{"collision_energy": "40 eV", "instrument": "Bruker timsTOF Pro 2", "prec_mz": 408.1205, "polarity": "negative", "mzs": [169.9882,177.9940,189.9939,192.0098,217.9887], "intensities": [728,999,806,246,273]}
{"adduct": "[M+HCOO]-", "formula": "C15H20F3N3O2S", "smiles": "CCN(CC(=O)NC(C)C)C(=O)CSc1ccc(C(F)(F)F)cn1", "name": "2-(N-ethyl-2-{[5-(trifluoromethyl)pyridin-2-yl]sulfanyl}acetamido)-N-(propan-2-yl)acetamide"}
